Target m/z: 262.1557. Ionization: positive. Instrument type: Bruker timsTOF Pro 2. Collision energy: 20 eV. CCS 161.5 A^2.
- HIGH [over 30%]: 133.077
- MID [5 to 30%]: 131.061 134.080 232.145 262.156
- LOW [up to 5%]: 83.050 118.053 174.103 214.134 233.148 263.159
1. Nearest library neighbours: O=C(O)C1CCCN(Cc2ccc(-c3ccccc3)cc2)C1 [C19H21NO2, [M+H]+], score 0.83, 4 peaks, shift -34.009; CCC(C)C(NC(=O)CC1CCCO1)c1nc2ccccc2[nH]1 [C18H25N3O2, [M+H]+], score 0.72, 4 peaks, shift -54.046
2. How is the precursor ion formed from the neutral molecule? [M+H]+
3. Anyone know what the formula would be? C14H19N3O2
4. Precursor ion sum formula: C14H20N3O2+
5. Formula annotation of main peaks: 232.145 C13H18N3O+; 133.077 C8H9N2+; 131.061 C8H7N2+
6. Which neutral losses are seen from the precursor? CH2O (formaldehyde) to 232.145
7. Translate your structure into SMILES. CCC1(C(=O)NC(c2ncccn2)C2CC2)COC1
